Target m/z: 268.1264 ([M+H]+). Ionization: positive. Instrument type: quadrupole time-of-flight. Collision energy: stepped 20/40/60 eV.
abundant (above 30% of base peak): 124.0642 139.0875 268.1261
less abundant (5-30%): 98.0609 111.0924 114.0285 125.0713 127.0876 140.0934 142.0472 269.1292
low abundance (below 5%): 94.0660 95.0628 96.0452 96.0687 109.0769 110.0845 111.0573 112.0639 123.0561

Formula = C13H15F2N3O
Smiles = n1c(C)c(CNc2ccc(F)c(F)c2)c(OC)n1C
Name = 3,4-difluoro-N-[(5-methoxy-1,3-dimethyl-1H-pyrazol-4-yl)methyl]aniline
